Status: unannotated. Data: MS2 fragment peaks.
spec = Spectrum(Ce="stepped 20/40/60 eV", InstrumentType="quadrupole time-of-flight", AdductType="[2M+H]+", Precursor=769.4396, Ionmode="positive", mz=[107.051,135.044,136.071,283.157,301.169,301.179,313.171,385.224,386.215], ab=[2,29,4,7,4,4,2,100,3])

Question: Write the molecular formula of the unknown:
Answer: C21H28N4O3
Question: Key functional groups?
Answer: amide; methoxy; benzene ring; piperidine; pyrazole
Question: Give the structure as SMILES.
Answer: COc1ccc(C(=O)Nc2c[nH]nc2C2CCCN(C(=O)CC(C)C)C2)cc1
